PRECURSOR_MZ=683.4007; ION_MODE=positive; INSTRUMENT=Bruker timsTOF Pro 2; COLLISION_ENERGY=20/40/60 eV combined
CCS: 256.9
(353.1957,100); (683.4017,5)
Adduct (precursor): [2M+Na]+. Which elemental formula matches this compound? C18H26N4O2. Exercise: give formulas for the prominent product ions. 353.1957 C18H26N4NaO2+.
